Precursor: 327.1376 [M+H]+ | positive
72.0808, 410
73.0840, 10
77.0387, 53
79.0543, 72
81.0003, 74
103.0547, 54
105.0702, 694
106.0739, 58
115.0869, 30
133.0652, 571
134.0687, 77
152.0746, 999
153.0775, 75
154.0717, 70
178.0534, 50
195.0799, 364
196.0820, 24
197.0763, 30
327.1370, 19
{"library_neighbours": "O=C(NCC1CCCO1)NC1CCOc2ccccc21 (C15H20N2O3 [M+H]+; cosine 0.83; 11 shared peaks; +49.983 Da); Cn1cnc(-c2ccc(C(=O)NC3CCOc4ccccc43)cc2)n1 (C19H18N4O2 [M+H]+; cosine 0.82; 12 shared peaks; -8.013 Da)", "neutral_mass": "326.1300", "candidate_formulas": "C15H22N2O4S (+0.9 ppm), C14H24ClFO5 (+2.1 ppm), C13H24FO6P (+2.7 ppm), C13H27O5PS (-4.2 ppm), C16H23O5P (+6.2 ppm); 53 CHNOPSFCl formulas within 10 ppm", "formula": "C15H22N2O4S", "diagnostic_ions": "77.0387 = phenyl", "rdbe": "6", "smiles": "Cc1ccc2c(c1)C(NC(=O)NCC(C)(C)S(C)(=O)=O)CO2", "instrument": "Bruker timsTOF Pro 2", "collision_energy": "20/40/60 eV combined", "ccs": "168.5"}
